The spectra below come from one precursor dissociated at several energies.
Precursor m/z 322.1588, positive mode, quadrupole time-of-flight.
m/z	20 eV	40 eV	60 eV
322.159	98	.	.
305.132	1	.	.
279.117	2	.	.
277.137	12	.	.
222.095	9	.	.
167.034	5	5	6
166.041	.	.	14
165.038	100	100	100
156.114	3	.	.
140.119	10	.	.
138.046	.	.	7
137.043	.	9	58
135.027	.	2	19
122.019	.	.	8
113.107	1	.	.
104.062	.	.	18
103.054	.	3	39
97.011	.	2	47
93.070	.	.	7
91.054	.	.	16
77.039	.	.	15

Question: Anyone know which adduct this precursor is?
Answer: [M+H]+
Question: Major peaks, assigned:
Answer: 277.137 C15H21N2OS+; 165.038 C9H9OS+; 140.119 C7H14N3+; 137.043 C8H9S+; 135.027 C8H7S+; 97.011 C5H5S+
Question: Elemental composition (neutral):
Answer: C16H23N3O2S
Question: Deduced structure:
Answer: NC(=O)CN1CCCN(C(=O)c2csc3c2CCCC3)CC1
Question: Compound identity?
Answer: 2-[4-(4,5,6,7-tetrahydro-1-benzothiophene-3-carbonyl)-1,4-diazepan-1-yl]acetamide
